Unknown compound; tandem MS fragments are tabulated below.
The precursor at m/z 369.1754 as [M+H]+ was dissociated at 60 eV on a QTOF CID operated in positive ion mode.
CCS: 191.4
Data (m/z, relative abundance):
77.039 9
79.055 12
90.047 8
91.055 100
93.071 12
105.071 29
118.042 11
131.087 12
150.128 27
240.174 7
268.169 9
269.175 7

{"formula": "C20H24N4OS", "smiles": "n1nc[nH]c1SCc1ccc(C(=O)N2CC3CC4CC(C3)CC2C4)cc1"}
